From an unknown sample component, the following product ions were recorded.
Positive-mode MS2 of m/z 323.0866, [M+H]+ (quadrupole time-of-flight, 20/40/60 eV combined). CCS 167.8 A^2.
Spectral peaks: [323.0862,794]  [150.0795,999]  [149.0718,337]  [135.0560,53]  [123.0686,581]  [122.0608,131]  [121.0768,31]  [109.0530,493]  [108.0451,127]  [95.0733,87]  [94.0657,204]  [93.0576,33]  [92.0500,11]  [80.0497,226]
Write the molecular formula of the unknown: C15H15FN2O3S
Substructures: aniline nitrogen, sulfonamide, benzene ring, pyridine, aryl fluoride
Structure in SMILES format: c1(C)cnc2c(c1)N(S(=O)(=O)c1cc(F)ccc1C)CCO2
